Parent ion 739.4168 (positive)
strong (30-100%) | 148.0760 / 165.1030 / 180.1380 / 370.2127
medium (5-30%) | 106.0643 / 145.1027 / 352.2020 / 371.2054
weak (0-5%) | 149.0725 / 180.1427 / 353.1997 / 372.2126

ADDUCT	[2M+H]+
FORMULA	C21H27N3O3
FRAGMENTS	370.2127 C21H28N3O3+, 352.2020 C21H26N3O2+, 180.1380 C11H18NO+, 165.1030 C9H13N2O+, 148.0760 C9H10NO+, 145.1027 C11H13+, 106.0643 C7H8N+
GROUPS	amide, alcohol, urea, benzene ring
SMILES	CC(=O)Nc1cccc(CNC(=O)NCC(CO)Cc2ccc(C)cc2)c1
INSTRUMENT	Bruker timsTOF Pro 2
COLLISION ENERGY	stepped 20/40/60 eV
CCS	270.0
